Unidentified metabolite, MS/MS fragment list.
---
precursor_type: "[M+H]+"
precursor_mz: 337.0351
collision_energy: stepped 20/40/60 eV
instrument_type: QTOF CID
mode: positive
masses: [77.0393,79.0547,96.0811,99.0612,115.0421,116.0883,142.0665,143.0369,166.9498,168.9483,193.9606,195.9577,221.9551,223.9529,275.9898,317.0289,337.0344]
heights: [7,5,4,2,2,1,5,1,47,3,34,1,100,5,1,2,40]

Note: [M+H]+ assumed; M = 337.0351 - 1.0073 = 336.0278 Da.
Allowing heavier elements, C15H14BrFN2O fits at +1.4 ppm (RDBE 9).
Explained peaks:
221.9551 C9H5BrNO+, loss of C6H10FN
142.0665 C7H9FNO+, loss of C8H6BrN
96.0811 C6H10N+, loss of C9H5BrFNO
79.0547 C6H7+, loss of C9H8BrFN2O
Fragment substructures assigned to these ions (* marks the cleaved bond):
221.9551 *C(=O)c1cc2ccc(Br)cc2[nH]1
142.0665 *C(=O)N1CC(F)(C2CC2)C1
96.0811 *N1CC(*)(C2CC2)C1
Confirmed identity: 6-bromo-2-(3-cyclopropyl-3-fluoroazetidine-1-carbonyl)-1H-indole, C15H14BrFN2O, O=C(c1cc2ccc(Br)cc2[nH]1)N1CC(F)(C2CC2)C1
